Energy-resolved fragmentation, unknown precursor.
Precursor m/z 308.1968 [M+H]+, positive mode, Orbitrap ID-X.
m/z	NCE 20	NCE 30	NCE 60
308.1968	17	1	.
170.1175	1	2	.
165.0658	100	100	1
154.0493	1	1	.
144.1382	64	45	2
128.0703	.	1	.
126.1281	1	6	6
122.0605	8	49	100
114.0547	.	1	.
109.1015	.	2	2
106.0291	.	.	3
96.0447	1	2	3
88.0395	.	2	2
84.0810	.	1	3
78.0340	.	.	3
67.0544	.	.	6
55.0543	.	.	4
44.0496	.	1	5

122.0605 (C7H8NO+) becomes the base peak at high energy, while 165.0658 (C8H9N2O2+) holds that role at low energy.
{"fragments": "165.0658 C8H9N2O2+; 144.1382 C8H18NO+; 122.0605 C7H8NO+", "formula": "C16H25N3O3", "smiles": "COc1ccc(CNC(=O)N2CCC(O)CC(C)(C)C2)nc1"}
